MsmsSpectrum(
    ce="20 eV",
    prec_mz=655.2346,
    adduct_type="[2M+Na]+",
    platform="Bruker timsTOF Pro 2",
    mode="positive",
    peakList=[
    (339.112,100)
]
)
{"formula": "C17H17FN2O3"}
